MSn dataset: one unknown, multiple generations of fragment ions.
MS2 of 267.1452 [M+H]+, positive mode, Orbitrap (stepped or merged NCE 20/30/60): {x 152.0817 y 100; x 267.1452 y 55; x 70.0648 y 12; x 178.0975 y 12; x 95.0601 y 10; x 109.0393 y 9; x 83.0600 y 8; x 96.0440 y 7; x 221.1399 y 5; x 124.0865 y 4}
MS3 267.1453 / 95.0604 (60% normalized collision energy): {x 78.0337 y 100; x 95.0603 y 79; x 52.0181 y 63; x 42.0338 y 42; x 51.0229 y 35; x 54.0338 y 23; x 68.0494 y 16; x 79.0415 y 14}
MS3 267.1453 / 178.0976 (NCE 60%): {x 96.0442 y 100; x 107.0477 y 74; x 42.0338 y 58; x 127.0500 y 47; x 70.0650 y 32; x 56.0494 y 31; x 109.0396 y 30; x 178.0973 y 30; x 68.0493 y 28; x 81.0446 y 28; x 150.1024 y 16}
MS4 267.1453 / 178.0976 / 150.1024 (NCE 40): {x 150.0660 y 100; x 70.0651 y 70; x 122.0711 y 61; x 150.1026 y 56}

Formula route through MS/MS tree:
C12H19N4O3+, minus C7H12N2O3 gives C5H7N2+
C12H19N4O3+, minus C3H7NO2 gives C9H12N3O+, minus CO gives C8H12N3+
- From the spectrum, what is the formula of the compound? C12H18N4O3
- Best-matching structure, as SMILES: COc1ccnc(N2CCN(C(C)C(=O)O)CC2)n1
